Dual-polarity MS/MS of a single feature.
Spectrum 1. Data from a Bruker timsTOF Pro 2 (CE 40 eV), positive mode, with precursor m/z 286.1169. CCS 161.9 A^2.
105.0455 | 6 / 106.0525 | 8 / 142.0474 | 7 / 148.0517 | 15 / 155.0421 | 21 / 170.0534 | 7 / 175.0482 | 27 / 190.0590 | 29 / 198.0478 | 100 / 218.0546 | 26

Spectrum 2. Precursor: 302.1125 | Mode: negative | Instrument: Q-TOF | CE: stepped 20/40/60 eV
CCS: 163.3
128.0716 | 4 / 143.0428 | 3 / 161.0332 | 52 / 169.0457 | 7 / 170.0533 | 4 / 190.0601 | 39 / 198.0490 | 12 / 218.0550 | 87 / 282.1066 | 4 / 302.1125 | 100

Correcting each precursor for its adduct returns 303.1202 from 286.1169 as [M+H-H2O]+, 303.1198 from 302.1125 as [M-H]-.
Question: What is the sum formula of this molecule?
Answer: C13H16F3N3O2
Question: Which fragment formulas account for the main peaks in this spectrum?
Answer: from the [M+H-H2O]+ precursor, 218.0546 C8H7F3N3O+; 198.0478 C8H6F2N3O+; 190.0590 C7H7F3N3+; 175.0482 C7H6F3N2+; 148.0517 C7H6N3O+
Question: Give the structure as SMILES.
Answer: C(C)(O)(C(=O)N1CCc2[nH]nc(C(F)(F)F)c2C1)C1CC1
